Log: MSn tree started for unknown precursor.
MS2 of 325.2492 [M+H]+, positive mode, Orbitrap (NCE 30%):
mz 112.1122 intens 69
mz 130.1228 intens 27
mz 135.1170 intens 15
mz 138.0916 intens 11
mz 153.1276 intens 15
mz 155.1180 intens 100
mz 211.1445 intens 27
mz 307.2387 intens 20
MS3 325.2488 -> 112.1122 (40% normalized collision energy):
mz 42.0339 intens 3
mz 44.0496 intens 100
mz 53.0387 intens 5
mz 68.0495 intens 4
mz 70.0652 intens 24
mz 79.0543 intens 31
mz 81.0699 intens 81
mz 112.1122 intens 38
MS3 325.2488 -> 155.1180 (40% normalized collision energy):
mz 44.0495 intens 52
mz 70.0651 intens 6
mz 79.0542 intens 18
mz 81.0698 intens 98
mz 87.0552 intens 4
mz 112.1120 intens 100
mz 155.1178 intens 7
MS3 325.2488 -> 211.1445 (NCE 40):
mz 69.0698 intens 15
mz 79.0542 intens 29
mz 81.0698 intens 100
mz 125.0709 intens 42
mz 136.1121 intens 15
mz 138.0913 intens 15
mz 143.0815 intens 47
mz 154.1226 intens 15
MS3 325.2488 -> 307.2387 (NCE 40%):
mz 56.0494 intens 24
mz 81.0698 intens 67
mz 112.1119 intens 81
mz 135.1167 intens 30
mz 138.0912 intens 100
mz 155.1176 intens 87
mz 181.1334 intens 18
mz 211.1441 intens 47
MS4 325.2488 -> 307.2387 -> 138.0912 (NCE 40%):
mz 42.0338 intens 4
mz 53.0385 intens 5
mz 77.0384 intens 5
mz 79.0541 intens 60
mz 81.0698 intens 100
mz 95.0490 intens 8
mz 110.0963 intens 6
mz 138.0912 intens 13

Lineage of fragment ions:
C18H33N2O3+ -(C11H19NO3)-> C7H14N+
C18H33N2O3+ -(C10H18O2)-> C8H15N2O+
C18H33N2O3+ -(C7H14O)-> C11H19N2O2+
C18H33N2O3+ -(H2O)-> C18H31N2O2+ -(C10H19NO)-> C8H12NO+
FORMULA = C18H32N2O3
SMILES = CN(CC1(O)CCCC1)C(=O)NC1CCOC2(CCCCC2)C1
